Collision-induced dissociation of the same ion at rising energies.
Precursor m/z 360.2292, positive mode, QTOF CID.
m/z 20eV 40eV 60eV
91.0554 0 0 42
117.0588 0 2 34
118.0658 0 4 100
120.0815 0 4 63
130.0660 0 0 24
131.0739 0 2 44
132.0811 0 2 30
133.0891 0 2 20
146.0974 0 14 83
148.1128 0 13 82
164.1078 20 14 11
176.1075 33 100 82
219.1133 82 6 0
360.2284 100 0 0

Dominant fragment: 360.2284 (C20H30N3O3+) at low energy, 118.0658 (C8H8N+) at high energy.
Adduct	[M+H]+
Formula	C20H29N3O3
Smiles	CC1(C2CC2)CN(C(=O)NCc2ccccc2N2CCOCC2)CCO1
